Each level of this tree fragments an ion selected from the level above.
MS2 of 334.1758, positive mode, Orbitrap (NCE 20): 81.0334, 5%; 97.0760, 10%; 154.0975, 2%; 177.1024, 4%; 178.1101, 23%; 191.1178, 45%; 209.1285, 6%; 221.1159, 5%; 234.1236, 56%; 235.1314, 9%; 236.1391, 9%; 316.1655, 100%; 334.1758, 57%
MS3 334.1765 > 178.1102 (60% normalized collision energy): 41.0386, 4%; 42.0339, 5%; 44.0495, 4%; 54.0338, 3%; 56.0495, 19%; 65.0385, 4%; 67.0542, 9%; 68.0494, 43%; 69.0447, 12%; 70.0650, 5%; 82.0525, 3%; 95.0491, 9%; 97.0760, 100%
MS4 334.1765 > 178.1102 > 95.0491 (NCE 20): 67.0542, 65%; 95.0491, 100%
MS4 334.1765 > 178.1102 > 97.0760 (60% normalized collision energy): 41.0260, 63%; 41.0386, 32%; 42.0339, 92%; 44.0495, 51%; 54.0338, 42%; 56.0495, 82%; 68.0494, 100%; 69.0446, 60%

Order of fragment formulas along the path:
C17H24N3O4+ -(C7H10NO3)-> C10H14N2O+ -(C4H7N2)-> C6H7O+
C17H24N3O4+ -(C7H10NO3)-> C10H14N2O+ -(C5H5O)-> C5H9N2+
Q: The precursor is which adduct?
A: [M+H]+
Q: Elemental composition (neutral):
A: C17H23N3O4
Q: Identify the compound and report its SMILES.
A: O=C(CN1CCN(CC(O)c2ccco2)CC1)NCc1ccco1
